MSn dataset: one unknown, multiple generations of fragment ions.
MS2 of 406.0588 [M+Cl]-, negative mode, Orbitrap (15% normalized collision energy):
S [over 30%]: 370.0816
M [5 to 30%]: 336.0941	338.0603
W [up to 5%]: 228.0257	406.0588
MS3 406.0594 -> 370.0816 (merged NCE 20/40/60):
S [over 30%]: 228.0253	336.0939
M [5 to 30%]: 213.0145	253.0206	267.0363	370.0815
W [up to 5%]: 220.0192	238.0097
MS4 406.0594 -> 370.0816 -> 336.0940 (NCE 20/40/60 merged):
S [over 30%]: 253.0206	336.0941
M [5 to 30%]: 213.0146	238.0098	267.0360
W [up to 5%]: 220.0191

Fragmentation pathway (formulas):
C14H15ClF6N3S- -(ClH)-> C14H14F6N3S- -(H2S)-> C14H12F6N3-
Q: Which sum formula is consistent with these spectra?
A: C14H15F6N3S
Q: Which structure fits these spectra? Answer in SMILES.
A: FC(F)(F)c1cc(NC(=S)NCC2CCCN2)cc(C(F)(F)F)c1
